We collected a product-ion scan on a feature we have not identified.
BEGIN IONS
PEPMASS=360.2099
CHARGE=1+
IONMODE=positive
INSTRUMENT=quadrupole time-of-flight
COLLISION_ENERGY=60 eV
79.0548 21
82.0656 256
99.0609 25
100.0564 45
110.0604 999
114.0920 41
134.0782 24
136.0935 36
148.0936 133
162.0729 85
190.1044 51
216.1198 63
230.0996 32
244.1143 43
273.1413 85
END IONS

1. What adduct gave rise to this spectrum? [M+H]+
2. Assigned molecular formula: C17H27F2N3O3
3. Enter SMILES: O=C1CC(C(=O)N2CCC(C(F)F)CC2)CN1CCN1CCOCC1
